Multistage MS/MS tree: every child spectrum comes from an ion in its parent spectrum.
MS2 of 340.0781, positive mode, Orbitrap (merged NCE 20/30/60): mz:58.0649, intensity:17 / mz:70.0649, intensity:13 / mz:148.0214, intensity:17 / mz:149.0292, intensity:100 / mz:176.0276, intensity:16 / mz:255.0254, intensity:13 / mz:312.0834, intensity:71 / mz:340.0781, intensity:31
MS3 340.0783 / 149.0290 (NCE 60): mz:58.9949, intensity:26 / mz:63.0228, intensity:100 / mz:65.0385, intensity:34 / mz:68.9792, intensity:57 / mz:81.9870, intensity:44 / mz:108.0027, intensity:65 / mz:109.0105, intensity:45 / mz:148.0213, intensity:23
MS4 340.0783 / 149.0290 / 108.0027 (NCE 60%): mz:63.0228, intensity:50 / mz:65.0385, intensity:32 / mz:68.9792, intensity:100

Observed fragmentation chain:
C14H18N3O3S2+, minus C6H11N2O3S gives C8H7NS+, minus C2H3N gives C6H4S+
Precursor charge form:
[M+H]+
Based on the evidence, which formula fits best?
C14H17N3O3S2
Proposed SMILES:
CCC1C(=O)NCCN1S(=O)(=O)c1ccc2nc(C)sc2c1
